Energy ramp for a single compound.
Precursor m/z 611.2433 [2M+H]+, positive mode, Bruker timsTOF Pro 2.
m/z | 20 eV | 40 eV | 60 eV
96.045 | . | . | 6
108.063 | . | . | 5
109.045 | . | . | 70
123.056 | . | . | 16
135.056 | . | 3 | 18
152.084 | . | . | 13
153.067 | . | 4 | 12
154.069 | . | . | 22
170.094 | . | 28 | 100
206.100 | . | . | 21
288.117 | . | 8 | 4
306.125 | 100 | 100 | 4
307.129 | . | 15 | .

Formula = C15H16FN3O3
Smiles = O=C(Cc1ccccc1F)NC1COCC1Oc1cn[nH]c1
